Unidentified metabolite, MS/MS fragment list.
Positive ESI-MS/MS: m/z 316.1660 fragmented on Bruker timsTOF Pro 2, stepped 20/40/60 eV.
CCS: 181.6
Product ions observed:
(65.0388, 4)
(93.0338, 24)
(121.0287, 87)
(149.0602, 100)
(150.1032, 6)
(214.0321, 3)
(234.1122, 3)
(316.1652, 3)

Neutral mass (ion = [M+H]+): 316.1660 - 1.0073 = 315.1587 Da.
Even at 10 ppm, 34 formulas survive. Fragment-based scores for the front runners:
C10H21N9OS -0.8 ppm, 99%
C17H21N3O3 +1.4 ppm, 99%
C13H17N9O +9.9 ppm, 100%
Coverage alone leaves C17H21N3O3 and C13H17N9O tied. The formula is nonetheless C17H21N3O3 (+1.4 ppm, RDBE 9).
With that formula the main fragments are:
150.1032 C8H12N3+, loss of C9H10O3
149.0602 C9H9O2+, loss of C8H13N3O
121.0287 C7H5O2+, loss of C10H17N3O
93.0338 C6H5O+, loss of C11H17N3O2
65.0388 C5H5+, loss of C12H17N3O3
Record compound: 4-ethoxy-N-[(2R,3S)-2-(1-methyl-1H-pyrazol-4-yl)oxolan-3-yl]benzamide [C17H21N3O3] CCOc1ccc(C(=O)NC2CCOC2c2cnn(C)c2)cc1
